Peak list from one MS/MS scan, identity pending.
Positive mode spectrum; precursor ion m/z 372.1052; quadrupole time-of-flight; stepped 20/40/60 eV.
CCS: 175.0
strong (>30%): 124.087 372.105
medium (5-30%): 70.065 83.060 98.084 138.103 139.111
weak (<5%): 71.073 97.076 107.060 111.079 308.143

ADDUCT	[M+H]+
FORMULA	C15H21N3O4S2
SMILES	CCn1nc(C)c(NS(=O)(=O)c2cc(S(C)(=O)=O)ccc2C)c1C
